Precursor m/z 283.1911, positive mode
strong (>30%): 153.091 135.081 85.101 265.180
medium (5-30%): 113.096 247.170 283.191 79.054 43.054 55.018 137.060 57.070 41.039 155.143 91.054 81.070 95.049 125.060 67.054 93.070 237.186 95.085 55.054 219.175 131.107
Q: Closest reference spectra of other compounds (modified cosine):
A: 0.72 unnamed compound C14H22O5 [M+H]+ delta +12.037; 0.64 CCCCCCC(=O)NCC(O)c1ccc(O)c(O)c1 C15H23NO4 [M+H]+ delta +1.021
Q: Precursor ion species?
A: [M+H]+
Q: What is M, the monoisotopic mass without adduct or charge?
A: 282.1831
Q: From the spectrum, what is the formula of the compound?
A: C16H26O4
Q: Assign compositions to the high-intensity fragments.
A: 265.180 C16H25O3+; 247.170 C16H23O2+; 153.091 C9H13O2+; 135.081 C9H11O+; 113.096 C7H13O+; 85.101 C6H13+; 79.054 C6H7+; 43.054 C3H7+
Q: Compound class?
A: Organoheterocyclic compounds / Benzopyrans
Q: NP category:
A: Polyketides; Meroterpenoids
Q: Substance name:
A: Koninginin E
Q: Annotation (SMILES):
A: CCCCCCC(O)C1CCC2=C(O1)C(O)CCC2=O
Q: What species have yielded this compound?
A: Trichoderma koningii, Trichoderma harzianum
Q: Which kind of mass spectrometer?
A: Orbitrap ID-X
Q: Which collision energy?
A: merged NCE 20/30/60
